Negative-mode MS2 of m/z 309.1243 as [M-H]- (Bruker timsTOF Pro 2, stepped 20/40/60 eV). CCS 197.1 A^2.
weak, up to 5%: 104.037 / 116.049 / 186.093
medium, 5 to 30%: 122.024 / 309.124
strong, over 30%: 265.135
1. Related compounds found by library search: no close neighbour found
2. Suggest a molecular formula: C18H18N2O3
3. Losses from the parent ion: CO2 (carbon dioxide) to 265.135
4. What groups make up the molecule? carboxylic acid, amide, benzene ring, pyridine
5. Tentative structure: O=C(O)c1cncc(C(=O)N2CCCCCc3ccccc32)c1
6. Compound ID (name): 5-(1,2,3,4,5,6-hexahydro-1-benzazocine-1-carbonyl)pyridine-3-carboxylic acid
